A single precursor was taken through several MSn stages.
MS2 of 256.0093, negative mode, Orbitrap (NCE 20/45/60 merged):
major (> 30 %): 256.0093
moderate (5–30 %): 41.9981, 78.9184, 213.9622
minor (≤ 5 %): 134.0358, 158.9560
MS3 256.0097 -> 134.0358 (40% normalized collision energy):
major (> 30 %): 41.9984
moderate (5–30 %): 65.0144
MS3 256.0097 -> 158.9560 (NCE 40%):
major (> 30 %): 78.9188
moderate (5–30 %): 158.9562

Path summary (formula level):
C9H11BrN3O- -(C3H7Br)-> C6H4N3O-
C9H11BrN3O- -(C5H7NO)-> C4H4BrN2-
Q: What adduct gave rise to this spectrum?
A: [M-H]-
Q: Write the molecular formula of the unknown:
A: C9H12BrN3O
Q: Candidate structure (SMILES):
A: Cc1[nH]nc(C(=O)N2CC(C)C2)c1Br
